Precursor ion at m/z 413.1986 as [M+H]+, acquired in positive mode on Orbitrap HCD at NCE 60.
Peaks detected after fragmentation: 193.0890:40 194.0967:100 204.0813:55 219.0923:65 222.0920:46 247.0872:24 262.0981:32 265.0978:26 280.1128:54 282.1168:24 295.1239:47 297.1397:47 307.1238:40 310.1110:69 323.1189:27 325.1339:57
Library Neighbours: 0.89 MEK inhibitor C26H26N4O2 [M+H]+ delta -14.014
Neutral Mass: 412.1899
Formula: C25H24N4O2
Smiles: CN(C)Cc1cccc(N=C(c2ccccc2)c2c(O)[nH]c3cc(C(N)=O)ccc23)c1
